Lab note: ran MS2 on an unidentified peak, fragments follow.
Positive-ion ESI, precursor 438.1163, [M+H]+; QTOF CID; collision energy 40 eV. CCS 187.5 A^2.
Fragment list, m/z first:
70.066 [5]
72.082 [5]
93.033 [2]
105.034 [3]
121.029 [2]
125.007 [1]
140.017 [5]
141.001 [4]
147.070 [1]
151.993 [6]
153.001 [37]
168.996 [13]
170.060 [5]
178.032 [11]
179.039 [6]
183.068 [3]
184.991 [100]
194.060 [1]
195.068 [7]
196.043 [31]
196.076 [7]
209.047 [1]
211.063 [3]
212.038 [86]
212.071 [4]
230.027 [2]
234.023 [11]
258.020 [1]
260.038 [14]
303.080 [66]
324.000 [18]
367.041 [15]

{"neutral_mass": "437.1079", "neutral_losses": "C4H9N (pyrrolidine) to 367.041", "diagnostic_ions": "70.066 = pyrrolinium (proline/pyrrolidine immonium)", "formula": "C19H23N3O5S2", "rdbe": "10", "groups": "amide, sulfonamide, benzene ring, pyrrolidine", "name": "3-(dimethylsulfamoyl)-N-[4-(pyrrolidine-1-sulfonyl)phenyl]benzamide", "smiles": "CN(C)S(=O)(=O)c1cccc(C(=O)Nc2ccc(S(=O)(=O)N3CCCC3)cc2)c1"}
